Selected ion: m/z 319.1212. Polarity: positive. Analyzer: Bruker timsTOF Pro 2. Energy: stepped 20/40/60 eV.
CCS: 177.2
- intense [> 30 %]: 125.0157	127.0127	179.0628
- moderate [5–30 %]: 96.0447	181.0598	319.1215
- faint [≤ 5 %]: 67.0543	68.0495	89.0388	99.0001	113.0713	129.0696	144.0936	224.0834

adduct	[M+H]+
neutral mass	318.1135
precursor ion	C17H20ClN2O2+
fragments	179.0628 C11H12Cl+, 125.0157 C7H6Cl+, 96.0447 C5H6NO+, 89.0388 C7H5+
diagnostic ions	125.0157 = chlorobenzyl
formula	C17H19ClN2O2
rdbe	9
groups	amide, benzene ring, aryl chloride
smiles	Cc1cc(CNC(=O)C2(c3ccc(Cl)cc3)CCCC2)on1
